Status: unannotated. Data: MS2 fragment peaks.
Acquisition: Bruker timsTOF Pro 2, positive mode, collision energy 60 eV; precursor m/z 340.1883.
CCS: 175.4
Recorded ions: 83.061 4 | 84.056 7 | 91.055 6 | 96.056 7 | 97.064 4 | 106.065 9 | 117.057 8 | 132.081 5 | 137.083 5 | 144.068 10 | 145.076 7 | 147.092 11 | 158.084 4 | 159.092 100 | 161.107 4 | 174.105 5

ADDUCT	[M+H]+
FORMULA	C17H21N7O
SMILES	Cn1c(CNC(=O)C2Cn3c(C)nnc3CN2)nc2cccc(C)c21
